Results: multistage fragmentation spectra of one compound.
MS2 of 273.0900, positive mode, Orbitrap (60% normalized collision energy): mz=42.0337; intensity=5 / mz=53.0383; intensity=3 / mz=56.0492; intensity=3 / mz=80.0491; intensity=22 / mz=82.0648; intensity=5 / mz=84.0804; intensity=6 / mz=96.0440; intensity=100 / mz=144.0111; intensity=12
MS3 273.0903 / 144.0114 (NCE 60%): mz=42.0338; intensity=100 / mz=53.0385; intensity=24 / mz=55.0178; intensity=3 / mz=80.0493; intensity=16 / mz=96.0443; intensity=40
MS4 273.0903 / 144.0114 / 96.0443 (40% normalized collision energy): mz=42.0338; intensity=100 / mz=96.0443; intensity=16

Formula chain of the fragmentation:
C11H17N2O4S+, minus C6H11NO2 gives C5H6NO2S+, minus OS gives C5H6NO+
Adduct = [M+H]+
Formula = C11H16N2O4S
Smiles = Cn1ccc(S(=O)(=O)N2CCC(C(=O)O)CC2)c1
